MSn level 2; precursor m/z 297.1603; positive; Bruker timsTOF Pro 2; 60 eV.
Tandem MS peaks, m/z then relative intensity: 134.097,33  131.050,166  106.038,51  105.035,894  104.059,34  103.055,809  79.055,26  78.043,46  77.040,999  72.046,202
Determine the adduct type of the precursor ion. [M+H]+. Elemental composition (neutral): C18H20N2O2. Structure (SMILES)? CN(C)C(=O)CC(NC(=O)c1ccccc1)c1ccccc1.
